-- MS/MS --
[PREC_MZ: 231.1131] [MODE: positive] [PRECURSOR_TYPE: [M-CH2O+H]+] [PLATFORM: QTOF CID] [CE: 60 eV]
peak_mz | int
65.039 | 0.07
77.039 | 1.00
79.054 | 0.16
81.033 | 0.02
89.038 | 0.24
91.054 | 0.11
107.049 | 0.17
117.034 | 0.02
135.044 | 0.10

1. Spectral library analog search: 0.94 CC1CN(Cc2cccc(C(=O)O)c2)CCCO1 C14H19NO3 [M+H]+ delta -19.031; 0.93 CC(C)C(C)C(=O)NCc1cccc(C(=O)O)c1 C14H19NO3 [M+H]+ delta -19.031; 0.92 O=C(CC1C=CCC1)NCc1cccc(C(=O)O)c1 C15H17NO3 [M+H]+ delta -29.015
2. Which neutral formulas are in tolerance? C14H16N2O3 (+1.1 ppm), C9H19F3N2OS (-2.4 ppm), C7H13FN8O2 (+7.1 ppm); 18 CHNOPSFCl formulas within 10 ppm
3. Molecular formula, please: C14H16N2O3
4. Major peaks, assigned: 107.049 C7H7O+; 89.038 C7H5+; 77.039 C6H5+
5. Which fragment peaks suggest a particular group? 77.039 = phenyl
6. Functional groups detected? amide, lactam, benzene ring
7. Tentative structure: C1CC(C)OC1C(=O)N1CC(=O)Nc2ccccc21
